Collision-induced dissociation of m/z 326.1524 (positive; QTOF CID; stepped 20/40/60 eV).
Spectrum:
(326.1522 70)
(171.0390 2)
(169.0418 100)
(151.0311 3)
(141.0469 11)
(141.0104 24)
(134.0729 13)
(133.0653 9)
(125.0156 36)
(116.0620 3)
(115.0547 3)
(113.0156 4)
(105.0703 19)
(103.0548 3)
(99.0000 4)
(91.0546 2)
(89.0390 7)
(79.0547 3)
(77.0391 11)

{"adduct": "[M+H]+", "formula": "C17H24ClNO3", "smiles": "O(CC)c1cccc(Cl)c1CN1CCOC2(CCOCC2)C1", "name": "4-[(2-chloro-6-ethoxyphenyl)methyl]-1,9-dioxa-4-azaspiro[5.5]undecane"}
